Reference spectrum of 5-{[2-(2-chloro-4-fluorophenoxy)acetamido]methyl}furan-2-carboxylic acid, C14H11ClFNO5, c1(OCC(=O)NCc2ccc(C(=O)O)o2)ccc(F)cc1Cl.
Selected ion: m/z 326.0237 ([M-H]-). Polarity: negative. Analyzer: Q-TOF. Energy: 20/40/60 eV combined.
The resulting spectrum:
mass;rel_int;annotation
144.987;1.000;C6H3ClFO-
166.031;0.286;C8H5FNO2-
144.003;0.243;
202.008;0.139;C8H6ClFNO2-
246.057;0.103;C13H9FNO3-
138.037;0.084;C7H5FNO-
109.009;0.069;C6H2FO-
224.029;0.055;
Collision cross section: 170.1
